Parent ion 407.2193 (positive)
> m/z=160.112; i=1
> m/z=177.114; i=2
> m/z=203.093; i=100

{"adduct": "[M+H]+", "formula": "C22H26N6O2", "rdbe": "13", "smiles": "CCn1cc(-c2nn(C)cc2C(=O)NC2CCCN(c3ccc(C)cc3)C2=O)cn1", "instrument": "Orbitrap ID-X", "collision_energy": "NCE 30"}
